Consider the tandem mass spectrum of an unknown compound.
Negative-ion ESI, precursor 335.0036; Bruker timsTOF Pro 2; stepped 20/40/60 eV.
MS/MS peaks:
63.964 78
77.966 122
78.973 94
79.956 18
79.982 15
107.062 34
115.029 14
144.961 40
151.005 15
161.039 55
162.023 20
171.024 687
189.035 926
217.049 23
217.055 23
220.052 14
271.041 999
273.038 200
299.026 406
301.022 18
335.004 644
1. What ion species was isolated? [M-H]-
2. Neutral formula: C12H14Cl2N2O3S
3. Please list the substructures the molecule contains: amide; sulfonamide; benzene ring; aryl chloride
4. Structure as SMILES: NC(=O)C1(NS(=O)(=O)c2c(Cl)cccc2Cl)CCCC1
